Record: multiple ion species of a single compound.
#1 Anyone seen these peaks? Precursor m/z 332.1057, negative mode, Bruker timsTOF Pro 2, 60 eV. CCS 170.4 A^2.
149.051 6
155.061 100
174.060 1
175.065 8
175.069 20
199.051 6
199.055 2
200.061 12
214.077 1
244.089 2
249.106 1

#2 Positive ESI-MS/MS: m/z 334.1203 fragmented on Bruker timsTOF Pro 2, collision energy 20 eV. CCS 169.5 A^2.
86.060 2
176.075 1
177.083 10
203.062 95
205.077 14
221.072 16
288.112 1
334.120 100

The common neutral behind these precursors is 333.1130 from 332.1057 as [M-H]-; 333.1130 from 334.1203 as [M+H]+.
Question: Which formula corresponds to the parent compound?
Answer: C16H16FN3O4
Question: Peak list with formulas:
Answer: from the [M-H]- precursor, 200.061 C11H7FN3-; 175.069 C10H8FN2-; 155.061 C10H7N2-
Question: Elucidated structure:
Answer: Cc1nc2cc(F)cc(C(=O)N3CCOC(C(=O)O)C3)c2nc1C
